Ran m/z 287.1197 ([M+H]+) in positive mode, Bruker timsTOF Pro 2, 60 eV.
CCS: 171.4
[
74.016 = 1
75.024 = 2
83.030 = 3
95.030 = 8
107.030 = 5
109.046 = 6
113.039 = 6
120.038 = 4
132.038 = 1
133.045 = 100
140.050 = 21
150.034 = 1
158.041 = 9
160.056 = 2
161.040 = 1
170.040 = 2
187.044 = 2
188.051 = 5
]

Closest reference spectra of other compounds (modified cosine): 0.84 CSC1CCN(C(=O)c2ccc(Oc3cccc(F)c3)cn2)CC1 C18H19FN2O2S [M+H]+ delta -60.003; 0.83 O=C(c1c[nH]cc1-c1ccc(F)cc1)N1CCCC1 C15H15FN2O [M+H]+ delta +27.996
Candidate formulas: C8H17ClF2N6O (+1.3 ppm), C16H15FN2O2 (+2.3 ppm), C14H20FO3P (-3.4 ppm), C16H18N2OS (-5.5 ppm), C8H20ClFN6S (-6.5 ppm); 31 CHNOPSFCl formulas within 10 ppm
Formula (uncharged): C16H15FN2O2
Any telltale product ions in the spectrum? 109.046 = fluorobenzyl
Resolved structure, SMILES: CC1CC1NC(=O)c1ccc(Oc2cccc(F)c2)cn1
Annotated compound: 5-(3-fluorophenoxy)-N-[(1R,2R)-2-methylcyclopropyl]pyridine-2-carboxamide
